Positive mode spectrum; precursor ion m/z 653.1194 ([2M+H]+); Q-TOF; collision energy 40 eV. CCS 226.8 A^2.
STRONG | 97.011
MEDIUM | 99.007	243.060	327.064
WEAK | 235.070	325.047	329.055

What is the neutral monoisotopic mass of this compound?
326.0559
Which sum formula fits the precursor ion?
C28H31F2N4O4S4+
Note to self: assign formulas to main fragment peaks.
235.070 C12H12FN2S+
Composition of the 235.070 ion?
C12H12FN2S+
Determine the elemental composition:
C14H15FN2O2S2
How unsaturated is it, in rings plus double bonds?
8
What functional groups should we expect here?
aniline nitrogen, sulfonamide, benzene ring, thiophene, aryl fluoride
What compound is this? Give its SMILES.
O=S1(=O)CCCN1c1cc(NCc2ccsc2)ccc1F
